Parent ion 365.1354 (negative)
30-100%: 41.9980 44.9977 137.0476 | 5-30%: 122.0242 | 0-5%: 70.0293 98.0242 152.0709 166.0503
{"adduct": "[M+HCOO]-", "candidate_formulas": "C16H20N2O5 (-0.1 ppm), C12H16F4N6 (-0.2 ppm), C11H21ClN6O3 (+2.6 ppm), C9H23ClF2N6S (+3.3 ppm); 23 CHNOPSFCl formulas within 5 ppm", "formula": "C16H20N2O5", "fragments": "137.0476 C7H7NO2-; 122.0242 C6H4NO2-; 41.9980 CNO-", "rdbe": "8", "groups": "alcohol, methoxy, urea, benzene ring, furan", "smiles": "c1ccc(OC)c(OC)c1NC(=O)NCC(C)(O)c1ccco1", "instrument": "Orbitrap ID-X", "collision_energy": "NCE 60"}
